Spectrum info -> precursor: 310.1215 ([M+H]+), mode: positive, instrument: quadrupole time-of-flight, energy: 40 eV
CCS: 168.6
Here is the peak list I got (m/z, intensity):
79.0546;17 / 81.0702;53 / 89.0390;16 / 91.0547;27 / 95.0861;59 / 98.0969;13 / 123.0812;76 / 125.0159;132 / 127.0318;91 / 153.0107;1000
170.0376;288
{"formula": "C16H20ClNO3", "groups": "carboxylic acid; amide; benzene ring; aryl chloride", "smiles": "Cc1ccc(C(=O)NC2(CC(=O)O)CCCCC2)c(Cl)c1"}
